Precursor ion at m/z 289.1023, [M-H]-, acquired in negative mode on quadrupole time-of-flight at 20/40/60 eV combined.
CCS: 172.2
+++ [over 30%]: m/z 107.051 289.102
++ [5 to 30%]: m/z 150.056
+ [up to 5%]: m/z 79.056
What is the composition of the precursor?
C15H17N2O2S-
Ion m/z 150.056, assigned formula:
C8H8NO2-
Which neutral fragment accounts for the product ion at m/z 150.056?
C7H9NS
Which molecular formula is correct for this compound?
C15H18N2O2S
Which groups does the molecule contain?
amide, phenol, benzene ring, thiazole
Which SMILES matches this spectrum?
Cc1cnc(C(C)(C)NC(=O)Cc2cccc(O)c2)s1
